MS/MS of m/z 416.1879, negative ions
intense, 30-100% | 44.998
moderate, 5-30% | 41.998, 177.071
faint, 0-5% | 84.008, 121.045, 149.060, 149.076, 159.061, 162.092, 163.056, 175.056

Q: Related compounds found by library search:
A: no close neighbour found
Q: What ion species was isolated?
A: [M+HCOO]-
Q: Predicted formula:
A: C22H26FNO3
Q: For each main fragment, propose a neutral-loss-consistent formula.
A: 41.998 CNO-
Q: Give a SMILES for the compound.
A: Cc1cc(C)cc(C(O)CNC(=O)C2(c3ccc(F)cc3)CCOCC2)c1
Q: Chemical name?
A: N-[2-(3,5-dimethylphenyl)-2-hydroxyethyl]-4-(4-fluorophenyl)oxane-4-carboxamide
Q: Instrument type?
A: Orbitrap ID-X
Q: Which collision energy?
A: 60% (normalized)
